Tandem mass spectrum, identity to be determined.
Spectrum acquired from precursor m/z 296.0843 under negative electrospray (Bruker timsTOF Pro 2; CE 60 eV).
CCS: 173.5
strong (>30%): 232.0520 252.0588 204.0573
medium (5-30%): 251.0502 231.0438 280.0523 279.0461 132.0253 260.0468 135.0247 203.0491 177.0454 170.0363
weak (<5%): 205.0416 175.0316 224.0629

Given [M-H]-, one obtains M = 296.0843 + 1.0073 = 297.0916 Da.
Note: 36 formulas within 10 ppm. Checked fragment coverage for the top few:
C7H14F2N7O2P +0.4 ppm, 100%
C16H12FN3O2 +0.7 ppm, 97%
C9H12FN9S -1.6 ppm, 99%
C14H17FNO3P -4.8 ppm, 97%
C9H9F2N9O +5.9 ppm, 97%
C7H14F2N7O2P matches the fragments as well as C16H12FN3O2; still, the formula is C16H12FN3O2 (+0.7 ppm, RDBE 12).
Assigned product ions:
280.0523 C15H7FN3O2-, loss of CH4
260.0468 C15H6N3O2-, loss of CH5F
252.0588 C14H7FN3O-, loss of C2H4O
232.0520 C14H6N3O-, loss of C2H5FO
170.0363 C9H4N3O-, loss of C7H7FO
135.0247 C8H4FO-, loss of C8H7N3O
Possible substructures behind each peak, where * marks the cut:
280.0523 *Oc1cc(C=Cc2nc3cnccc3c(=O)[nH]2)ccc1F
260.0468 *Oc1cc(C=Cc2nc3cnccc3c(=O)[nH]2)ccc1*
170.0363 *C=Cc1nc2cnccc2c(=O)[nH]1
135.0247 *C=Cc1ccc(F)c(O*)c1
Taken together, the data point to COc1cc(C=Cc2nc3cnccc3c(=O)[nH]2)ccc1F (C16H12FN3O2).
